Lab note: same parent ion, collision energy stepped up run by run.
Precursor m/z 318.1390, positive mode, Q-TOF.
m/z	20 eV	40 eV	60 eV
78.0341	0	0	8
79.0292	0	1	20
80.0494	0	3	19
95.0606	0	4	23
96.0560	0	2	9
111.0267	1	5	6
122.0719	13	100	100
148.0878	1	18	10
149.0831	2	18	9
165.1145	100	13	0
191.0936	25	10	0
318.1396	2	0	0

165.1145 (C8H13N4+) dominates at low energy and 122.0719 (C6H8N3+) at high energy.
- Adduct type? [M+H]+
- Which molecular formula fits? C15H19N5OS
- Deduced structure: O=C(NCCc1cccs1)N1CCN(c2ncccn2)CC1
